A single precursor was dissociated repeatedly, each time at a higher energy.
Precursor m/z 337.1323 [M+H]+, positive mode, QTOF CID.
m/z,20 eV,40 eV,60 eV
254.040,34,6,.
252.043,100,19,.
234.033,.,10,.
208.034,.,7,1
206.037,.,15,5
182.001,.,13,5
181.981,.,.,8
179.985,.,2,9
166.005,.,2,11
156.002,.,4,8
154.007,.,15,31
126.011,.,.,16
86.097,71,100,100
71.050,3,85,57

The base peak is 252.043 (C12H11ClNO3+) when the collision energy is low and 86.097 (C5H12N+) when it is high.
FRAGMENTS	252.043 C12H11ClNO3+; 234.033 C12H9ClNO2+; 206.037 C11H9ClNO+; 182.001 C8H5ClNO2+; 166.005 C8H5ClNO+; 154.007 C7H5ClNO+; 126.011 C6H5ClN+; 86.097 C5H12N+
FORMULA	C17H21ClN2O3
SMILES	c1cc(C(=O)N2CCCCC2)c(NC(=O)C2CCCO2)cc1Cl
NAME	N-[5-chloro-2-(piperidine-1-carbonyl)phenyl]oxolane-2-carboxamide
